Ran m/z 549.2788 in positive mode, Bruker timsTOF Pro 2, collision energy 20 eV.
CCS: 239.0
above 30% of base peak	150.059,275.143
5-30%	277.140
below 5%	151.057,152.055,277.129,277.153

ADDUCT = [2M+H]+
NEUTRAL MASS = 274.1351
FORMULA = C12H22N2O3S
SMILES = C1CCS(=O)(=O)CC1NC(=O)NC1CCCCC1
